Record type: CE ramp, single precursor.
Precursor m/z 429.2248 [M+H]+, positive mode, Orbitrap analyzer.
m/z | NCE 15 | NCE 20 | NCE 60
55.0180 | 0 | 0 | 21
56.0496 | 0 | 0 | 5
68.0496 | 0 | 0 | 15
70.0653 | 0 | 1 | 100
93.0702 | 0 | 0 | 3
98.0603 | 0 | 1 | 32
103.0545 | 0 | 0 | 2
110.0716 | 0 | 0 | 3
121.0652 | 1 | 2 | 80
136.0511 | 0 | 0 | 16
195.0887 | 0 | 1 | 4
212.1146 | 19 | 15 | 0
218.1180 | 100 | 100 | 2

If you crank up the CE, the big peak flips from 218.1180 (C13H16NO2+) to 70.0653 (C4H8N+).
formula: C21H28N6O4
smiles: CNC(=O)Cn1nc(NC(=O)NC(C)c2ccc(OCC(=O)NC3CC3)cc2)cc1C
